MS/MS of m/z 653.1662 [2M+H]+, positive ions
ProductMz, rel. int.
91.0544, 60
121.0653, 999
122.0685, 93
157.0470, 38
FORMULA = C16H16F2O3S
FRAGMENTS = 121.0653 C8H9O+; 91.0544 C7H7+
SMILES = COc1cccc(CS(=O)Cc2cccc(OC(F)F)c2)c1
NAME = 1-({[3-(difluoromethoxy)phenyl]methanesulfinyl}methyl)-3-methoxybenzene
INSTRUMENT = Bruker timsTOF Pro 2
COLLISION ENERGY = 60 eV
CCS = 241.2
